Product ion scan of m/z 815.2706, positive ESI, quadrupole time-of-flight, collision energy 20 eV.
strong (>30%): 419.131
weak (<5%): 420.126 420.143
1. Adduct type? [2M+Na]+
2. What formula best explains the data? C18H19F3N4O3
3. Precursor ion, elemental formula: C36H38F6N8NaO6+
